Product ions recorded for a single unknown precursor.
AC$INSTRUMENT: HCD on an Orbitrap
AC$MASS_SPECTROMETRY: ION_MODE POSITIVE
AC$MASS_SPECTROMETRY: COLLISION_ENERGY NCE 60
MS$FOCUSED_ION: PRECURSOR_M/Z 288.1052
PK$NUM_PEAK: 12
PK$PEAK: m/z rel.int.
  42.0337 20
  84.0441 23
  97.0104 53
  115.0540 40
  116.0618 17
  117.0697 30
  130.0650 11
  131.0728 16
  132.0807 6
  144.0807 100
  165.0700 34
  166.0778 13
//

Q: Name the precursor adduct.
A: [M+H]+
Q: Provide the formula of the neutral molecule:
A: C16H17NO2S
Q: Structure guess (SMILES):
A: O=C(O)CCN1CCc2ccccc2C1c1cccs1
